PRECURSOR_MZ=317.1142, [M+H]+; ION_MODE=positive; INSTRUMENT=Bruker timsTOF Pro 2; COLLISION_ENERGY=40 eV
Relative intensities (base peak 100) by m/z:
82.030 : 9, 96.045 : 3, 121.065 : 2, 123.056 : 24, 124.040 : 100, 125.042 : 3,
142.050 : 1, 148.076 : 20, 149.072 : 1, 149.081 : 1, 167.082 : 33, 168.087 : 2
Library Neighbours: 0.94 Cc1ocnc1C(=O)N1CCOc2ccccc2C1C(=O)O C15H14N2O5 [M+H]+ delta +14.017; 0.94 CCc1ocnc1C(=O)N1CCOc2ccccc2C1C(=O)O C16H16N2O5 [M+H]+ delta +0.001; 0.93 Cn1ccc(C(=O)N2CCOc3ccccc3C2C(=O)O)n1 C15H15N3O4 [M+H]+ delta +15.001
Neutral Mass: 316.1059
Formula: C16H16N2O5
Fragments: 167.082 C8H11N2O2+, 148.076 C9H10NO+, 124.040 C6H6NO2+, 123.056 C6H7N2O+, 82.030 C4H4NO+
Smiles: Cc1nc(C(=O)N2CCOc3ccccc3C2C(=O)O)c(C)o1
